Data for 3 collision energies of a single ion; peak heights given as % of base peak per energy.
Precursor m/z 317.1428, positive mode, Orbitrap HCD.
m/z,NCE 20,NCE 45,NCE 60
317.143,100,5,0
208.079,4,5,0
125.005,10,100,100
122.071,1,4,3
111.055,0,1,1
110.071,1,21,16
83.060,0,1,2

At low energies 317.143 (C16H21N4OS+) dominates the spectrum; 125.005 (C6H5OS+) does so at high energies.
{"adduct": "[M+H]+", "fragments": "125.005 C6H5OS+, 110.071 C5H8N3+", "formula": "C16H20N4OS", "smiles": "Cc1csc(C(=O)N2CCC(Nc3cc(C)ncn3)CC2)c1"}
